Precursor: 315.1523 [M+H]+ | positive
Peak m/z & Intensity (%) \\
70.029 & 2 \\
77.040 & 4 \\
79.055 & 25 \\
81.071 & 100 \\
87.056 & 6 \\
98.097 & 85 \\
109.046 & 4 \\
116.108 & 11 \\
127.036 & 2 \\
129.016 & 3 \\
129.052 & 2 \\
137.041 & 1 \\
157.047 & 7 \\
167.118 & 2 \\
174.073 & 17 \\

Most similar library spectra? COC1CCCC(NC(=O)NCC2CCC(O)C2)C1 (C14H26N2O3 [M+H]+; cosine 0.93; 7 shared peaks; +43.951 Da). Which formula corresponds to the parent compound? C15H20F2N2O3. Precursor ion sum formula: C15H21F2N2O3+. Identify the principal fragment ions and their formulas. 174.073 C8H10F2NO+; 157.047 C8H7F2O+; 116.108 C6H14NO+; 98.097 C6H12N+; 81.071 C6H9+. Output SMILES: O=C(NCCOc1ccc(F)cc1F)NCC1CCCC1O. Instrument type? Bruker timsTOF Pro 2. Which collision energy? 40 eV. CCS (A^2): 172.0.
